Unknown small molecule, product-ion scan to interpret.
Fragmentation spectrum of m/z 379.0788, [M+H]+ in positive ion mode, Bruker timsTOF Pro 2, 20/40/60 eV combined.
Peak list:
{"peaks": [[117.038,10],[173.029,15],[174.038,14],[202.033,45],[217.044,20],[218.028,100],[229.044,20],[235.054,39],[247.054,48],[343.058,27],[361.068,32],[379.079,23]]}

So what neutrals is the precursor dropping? H2O (water) to 361.068, H4O2 (two waters) to 343.058. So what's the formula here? C17H18N2O4S2. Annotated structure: O=C(O)c1csc(-c2cccc(CNC(=O)C3(O)CCSCC3)c2)n1. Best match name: 2-(3-{[(4-hydroxythian-4-yl)formamido]methyl}phenyl)-1,3-thiazole-4-carboxylic acid.
